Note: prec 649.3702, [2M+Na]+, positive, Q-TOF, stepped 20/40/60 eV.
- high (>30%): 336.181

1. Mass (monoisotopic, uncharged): 313.1903
2. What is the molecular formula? C17H23N5O
3. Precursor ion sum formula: C34H46N10NaO2+
4. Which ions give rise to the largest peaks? 336.181 C17H23N5NaO+
